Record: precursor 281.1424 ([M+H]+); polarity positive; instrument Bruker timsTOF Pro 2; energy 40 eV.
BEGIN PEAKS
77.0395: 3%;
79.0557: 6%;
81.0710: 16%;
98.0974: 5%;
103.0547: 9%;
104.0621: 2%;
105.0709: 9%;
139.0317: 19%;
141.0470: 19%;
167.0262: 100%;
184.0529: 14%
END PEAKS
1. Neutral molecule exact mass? 280.1342
2. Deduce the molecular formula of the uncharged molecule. C15H21ClN2O
3. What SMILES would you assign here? Cc1cc(Cl)c(C(=O)NC2CCC(CN)C2)cc1C
